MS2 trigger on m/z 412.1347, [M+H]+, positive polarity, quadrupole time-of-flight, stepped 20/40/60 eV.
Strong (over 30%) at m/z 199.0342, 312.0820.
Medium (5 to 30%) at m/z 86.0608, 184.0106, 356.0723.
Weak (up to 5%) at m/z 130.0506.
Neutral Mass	411.1264
Candidate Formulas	C18H22FN3O5S (+2.4 ppm), C22H14FN7O (+7.4 ppm), C17H30ClNO4S2 (-7.4 ppm); 172 CHNOPSFCl formulas within 10 ppm
Formula	C18H22FN3O5S
Rdbe	9
Smiles	COc1cc(F)cc2sc(NC(=O)C3COCCN3C(=O)OC(C)(C)C)nc12
